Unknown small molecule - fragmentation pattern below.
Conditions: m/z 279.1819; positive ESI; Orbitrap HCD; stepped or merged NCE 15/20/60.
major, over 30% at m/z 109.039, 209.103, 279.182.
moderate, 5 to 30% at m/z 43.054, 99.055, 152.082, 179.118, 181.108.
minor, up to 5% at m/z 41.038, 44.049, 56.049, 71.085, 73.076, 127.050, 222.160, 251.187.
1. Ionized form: [M+H]+
2. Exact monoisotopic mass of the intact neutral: 278.1743
3. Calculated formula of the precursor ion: C14H23N4O2+
4. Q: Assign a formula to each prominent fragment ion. 209.103 C9H13N4O2+, 152.082 C7H10N3O+, 109.039 C5H5N2O+
5. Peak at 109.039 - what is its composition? C5H5N2O+
6. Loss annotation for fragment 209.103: C5H10
7. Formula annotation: C14H22N4O2
8. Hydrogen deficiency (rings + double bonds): 6
9. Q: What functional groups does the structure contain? amide; lactam; piperazine; pyrazole
10. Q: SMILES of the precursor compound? CCC(CC)n1ncc(C(=O)N2CCNC(=O)C2)c1C
